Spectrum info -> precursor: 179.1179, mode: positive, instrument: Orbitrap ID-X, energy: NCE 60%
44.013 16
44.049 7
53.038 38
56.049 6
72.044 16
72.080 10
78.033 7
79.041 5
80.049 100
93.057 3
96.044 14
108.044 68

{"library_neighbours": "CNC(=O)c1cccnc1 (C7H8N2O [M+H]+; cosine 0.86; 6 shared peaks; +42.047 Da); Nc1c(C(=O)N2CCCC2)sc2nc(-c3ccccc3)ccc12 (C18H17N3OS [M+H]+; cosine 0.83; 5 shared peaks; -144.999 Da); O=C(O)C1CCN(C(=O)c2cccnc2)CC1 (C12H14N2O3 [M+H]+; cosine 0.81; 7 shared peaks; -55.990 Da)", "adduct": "[M+H]+", "candidate_formulas": "C10H14N2O (+0.1 ppm)", "formula": "C10H14N2O", "fragments": "108.044 C6H6NO+; 80.049 C5H6N+; 53.038 C4H5+", "class": "Organoheterocyclic compounds > Pyridines and derivatives > Pyridinecarboxylic acids and derivatives", "name": "Nikethamide", "smiles": "CCN(CC)C(=O)c1cccnc1"}
